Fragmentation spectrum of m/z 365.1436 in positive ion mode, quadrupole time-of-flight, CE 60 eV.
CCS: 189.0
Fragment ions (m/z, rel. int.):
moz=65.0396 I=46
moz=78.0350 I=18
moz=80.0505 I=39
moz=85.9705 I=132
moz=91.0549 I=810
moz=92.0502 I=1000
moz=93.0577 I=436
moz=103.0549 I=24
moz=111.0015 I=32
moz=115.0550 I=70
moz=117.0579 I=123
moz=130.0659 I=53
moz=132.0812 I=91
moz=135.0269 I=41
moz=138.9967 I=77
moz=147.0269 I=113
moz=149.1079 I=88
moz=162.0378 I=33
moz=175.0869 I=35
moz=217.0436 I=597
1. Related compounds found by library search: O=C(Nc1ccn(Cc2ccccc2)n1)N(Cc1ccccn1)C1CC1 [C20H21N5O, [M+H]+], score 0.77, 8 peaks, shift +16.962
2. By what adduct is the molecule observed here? [M+H]+
3. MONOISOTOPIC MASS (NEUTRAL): 364.1358
4. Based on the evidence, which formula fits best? C20H20N4OS
5. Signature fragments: 91.0549 = benzyl/tropylium
6. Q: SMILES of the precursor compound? O=C(Nc1ncc(Cc2ccccc2)s1)N(Cc1ccccn1)C1CC1
